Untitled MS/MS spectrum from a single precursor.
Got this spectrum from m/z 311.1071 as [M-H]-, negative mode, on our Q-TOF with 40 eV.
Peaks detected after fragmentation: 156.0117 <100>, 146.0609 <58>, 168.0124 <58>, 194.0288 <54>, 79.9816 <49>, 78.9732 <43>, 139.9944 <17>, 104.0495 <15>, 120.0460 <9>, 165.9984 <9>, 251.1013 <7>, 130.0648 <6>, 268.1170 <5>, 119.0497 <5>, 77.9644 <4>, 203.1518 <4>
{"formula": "C14H20N2O4S", "groups": "carboxylic acid; aniline nitrogen; sulfonamide; benzene ring; long alkyl chain", "name": "2-(azocan-1-yl)-5-sulfamoylbenzoic acid", "smiles": "NS(=O)(=O)c1ccc(N2CCCCCCC2)c(C(=O)O)c1"}
